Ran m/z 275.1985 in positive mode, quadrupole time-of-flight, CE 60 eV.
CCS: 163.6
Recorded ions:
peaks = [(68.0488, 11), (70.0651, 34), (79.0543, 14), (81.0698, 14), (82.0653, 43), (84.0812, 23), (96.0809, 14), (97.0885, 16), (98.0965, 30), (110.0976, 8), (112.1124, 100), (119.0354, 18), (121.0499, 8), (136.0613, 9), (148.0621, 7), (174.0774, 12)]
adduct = [M+H]+
formula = C14H22N6
smiles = CCn1cnc2c(NCC3CCC(C)N3C)ncnc21
